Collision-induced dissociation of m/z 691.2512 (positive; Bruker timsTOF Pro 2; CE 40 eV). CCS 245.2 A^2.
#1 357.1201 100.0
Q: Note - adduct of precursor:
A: [2M+Na]+
Q: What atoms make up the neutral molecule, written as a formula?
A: C15H18F4N2O2
